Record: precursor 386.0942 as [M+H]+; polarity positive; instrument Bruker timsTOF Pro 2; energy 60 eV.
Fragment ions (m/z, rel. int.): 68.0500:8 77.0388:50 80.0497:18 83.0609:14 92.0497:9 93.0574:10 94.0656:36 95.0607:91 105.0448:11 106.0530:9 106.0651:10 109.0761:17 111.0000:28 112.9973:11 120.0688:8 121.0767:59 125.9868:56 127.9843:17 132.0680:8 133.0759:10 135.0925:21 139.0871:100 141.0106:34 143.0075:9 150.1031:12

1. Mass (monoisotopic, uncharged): 385.0863
2. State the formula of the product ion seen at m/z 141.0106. C7H6ClO+
3. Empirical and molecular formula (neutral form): C16H20ClN3O4S
4. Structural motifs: alcohol; methoxy; sulfonamide; benzene ring; pyrrolidine; pyrazole; aryl chloride
5. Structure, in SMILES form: COc1ccc(Cl)c(S(=O)(=O)N2CC(CO)C(c3cnn(C)c3)C2)c1
6. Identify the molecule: [(3S,4R)-1-(2-chloro-5-methoxybenzenesulfonyl)-4-(1-methyl-1H-pyrazol-4-yl)pyrrolidin-3-yl]methanol
